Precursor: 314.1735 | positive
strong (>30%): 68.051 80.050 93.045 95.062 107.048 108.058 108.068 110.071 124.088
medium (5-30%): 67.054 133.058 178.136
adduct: [M+Na]+
formula: C17H25NO3
fragments: 124.088 C8H12O+; 108.058 C7H8O+; 107.048 C7H7O+; 80.050 C5H6N+; 68.051 C4H6N+
smiles: Cc1coc(C)c1C(=O)N1CCCC1C1CCCCC1O
instrument: Bruker timsTOF Pro 2
collision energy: 60 eV
ccs: 178.4
